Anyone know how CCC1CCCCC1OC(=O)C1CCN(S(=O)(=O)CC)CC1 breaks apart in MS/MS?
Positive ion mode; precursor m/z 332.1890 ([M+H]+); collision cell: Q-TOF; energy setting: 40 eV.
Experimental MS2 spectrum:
strong (>30%): 82.0664 [C5H8N+] 84.0818 [C5H10N+] 112.0761 [C6H10NO+] 122.0278 [C3H8NO2S+] 128.0714 [C6H10NO2+] 130.0871 [C6H12NO2+] 176.0747 [C7H14NO2S+]
medium (5-30%): 112.1127 [C7H14N+]
Collision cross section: 186.2
